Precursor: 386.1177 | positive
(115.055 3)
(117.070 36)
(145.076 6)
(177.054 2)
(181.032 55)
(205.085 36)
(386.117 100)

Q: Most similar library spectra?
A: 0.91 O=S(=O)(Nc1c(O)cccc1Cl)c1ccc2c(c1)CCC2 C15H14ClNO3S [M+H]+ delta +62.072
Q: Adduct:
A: [M+H]+
Q: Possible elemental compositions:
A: C19H19N3O4S (+2.1 ppm), C13H24ClN3O6S (+7.8 ppm), C14H24ClNO9 (-9.2 ppm); 134 CHNOPSFCl formulas within 10 ppm
Q: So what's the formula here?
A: C19H19N3O4S
Q: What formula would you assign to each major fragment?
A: 181.032 C9H9O2S+; 145.076 C9H9N2+; 117.070 C9H9+
Q: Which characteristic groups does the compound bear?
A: sulfonamide, benzene ring
Q: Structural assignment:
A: CCOc1ccc(-c2nnc(NS(=O)(=O)c3ccc4c(c3)CCC4)o2)cc1
Q: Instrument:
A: Bruker timsTOF Pro 2
Q: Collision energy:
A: 20 eV
Q: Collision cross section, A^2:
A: 199.1
